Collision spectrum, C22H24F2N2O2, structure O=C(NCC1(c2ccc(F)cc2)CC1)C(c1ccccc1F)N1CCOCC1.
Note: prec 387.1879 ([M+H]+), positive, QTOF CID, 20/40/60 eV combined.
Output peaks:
strong (>30%): 194.099 387.188
medium (5-30%): 103.055 109.045 121.046 123.061 149.077 150.073
weak (<5%): 124.058 272.125
